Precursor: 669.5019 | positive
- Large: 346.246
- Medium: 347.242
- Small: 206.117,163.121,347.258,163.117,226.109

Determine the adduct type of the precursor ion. [2M+Na]+. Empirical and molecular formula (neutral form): C18H33N3O2. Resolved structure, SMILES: C=CCN1CCC(NC(=O)NCC(C)(O)C2CCCCC2)CC1. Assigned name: 1-(2-cyclohexyl-2-hydroxypropyl)-3-[1-(prop-2-en-1-yl)piperidin-4-yl]urea. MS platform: Bruker timsTOF Pro 2. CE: stepped 20/40/60 eV.
